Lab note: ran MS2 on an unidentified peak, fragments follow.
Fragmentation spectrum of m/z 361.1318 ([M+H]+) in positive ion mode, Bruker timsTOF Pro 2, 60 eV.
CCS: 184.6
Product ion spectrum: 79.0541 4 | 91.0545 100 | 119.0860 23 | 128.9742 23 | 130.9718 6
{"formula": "C19H21ClN2O3", "smiles": "CC(C)(C(=O)N1CCN(C(=O)c2ccc(Cl)o2)CC1)c1ccccc1", "name": "1-[4-(5-chlorofuran-2-carbonyl)piperazin-1-yl]-2-methyl-2-phenylpropan-1-one"}
